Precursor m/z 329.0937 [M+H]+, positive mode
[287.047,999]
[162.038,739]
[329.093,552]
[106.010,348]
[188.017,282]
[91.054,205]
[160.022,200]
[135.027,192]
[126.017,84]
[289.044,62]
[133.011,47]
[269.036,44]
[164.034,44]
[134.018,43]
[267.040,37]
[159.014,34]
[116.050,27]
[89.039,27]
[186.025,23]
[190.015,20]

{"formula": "C15H15F3N2OS", "fragments": "287.047 C12H10F3N2OS+, 188.017 C10H6NOS+, 106.010 C3H2F2NO+", "smiles": "CC(C)N(CC(F)(F)F)C(=O)c1ccc(-c2cscn2)cc1", "name": "N-(propan-2-yl)-4-(1,3-thiazol-4-yl)-N-(2,2,2-trifluoroethyl)benzamide", "instrument": "Bruker timsTOF Pro 2", "collision_energy": "stepped 20/40/60 eV", "ccs": "171.3"}
